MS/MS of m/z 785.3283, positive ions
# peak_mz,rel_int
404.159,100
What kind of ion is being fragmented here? [2M+Na]+. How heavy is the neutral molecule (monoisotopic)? 381.1689. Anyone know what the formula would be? C21H23N3O4. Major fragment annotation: 404.159 C21H23N3NaO4+. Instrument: Bruker timsTOF Pro 2. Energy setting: 20 eV. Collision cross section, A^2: 265.4.
